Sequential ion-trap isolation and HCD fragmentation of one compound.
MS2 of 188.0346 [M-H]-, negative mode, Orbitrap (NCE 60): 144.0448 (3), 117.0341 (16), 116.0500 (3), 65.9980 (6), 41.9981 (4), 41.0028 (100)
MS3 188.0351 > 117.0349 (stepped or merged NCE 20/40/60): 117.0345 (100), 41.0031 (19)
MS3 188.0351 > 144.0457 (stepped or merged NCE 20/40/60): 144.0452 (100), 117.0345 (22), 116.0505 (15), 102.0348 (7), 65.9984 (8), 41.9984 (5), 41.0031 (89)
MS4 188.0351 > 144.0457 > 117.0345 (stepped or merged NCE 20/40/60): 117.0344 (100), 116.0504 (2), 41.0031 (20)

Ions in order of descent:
C10H6NO3- -(CO2)-> C9H6NO- -(CHN)-> C8H5O-
{"formula": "C10H7NO3", "smiles": "O=C(O)c1cnc(-c2ccccc2)o1"}
